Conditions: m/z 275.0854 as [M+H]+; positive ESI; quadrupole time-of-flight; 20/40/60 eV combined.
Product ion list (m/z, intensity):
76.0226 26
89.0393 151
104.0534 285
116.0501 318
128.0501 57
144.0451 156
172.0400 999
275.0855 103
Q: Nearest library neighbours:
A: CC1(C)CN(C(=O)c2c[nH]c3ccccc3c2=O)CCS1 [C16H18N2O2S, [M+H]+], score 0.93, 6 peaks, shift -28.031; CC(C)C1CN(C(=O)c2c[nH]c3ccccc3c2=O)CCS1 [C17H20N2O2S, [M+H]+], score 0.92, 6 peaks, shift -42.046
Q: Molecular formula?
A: C14H14N2O2S
Q: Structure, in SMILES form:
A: O=C(c1c[nH]c2ccccc2c1=O)N1CCSCC1
